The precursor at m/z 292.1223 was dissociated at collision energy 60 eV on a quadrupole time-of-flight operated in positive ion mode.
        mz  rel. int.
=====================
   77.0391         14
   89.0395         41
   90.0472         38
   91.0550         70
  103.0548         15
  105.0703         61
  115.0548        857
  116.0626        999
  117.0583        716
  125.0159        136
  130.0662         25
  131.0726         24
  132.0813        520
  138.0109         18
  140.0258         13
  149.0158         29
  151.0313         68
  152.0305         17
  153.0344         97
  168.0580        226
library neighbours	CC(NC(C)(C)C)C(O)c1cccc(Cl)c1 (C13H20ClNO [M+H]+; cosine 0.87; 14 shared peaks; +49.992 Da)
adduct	[M+H]+
formula	C15H18ClN3O
fragments	132.0813 C9H10N+, 116.0626 C9H8+, 115.0548 C9H7+
diagnostic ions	125.0159 = chlorobenzyl; 91.0550 = benzyl/tropylium
smiles	c1ccc(Cl)c(C(C(C)NC(=O)CC)n2cccn2)c1
